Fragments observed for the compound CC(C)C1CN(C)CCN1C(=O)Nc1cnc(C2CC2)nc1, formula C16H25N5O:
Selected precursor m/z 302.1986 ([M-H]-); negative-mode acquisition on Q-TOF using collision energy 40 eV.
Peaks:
65.999 3 C3NO-
92.014 9
107.062 3 C6H7N2-
134.072 100 C7H8N3-
160.052 58 C8H6N3O-
302.197 23 C16H24N5O-
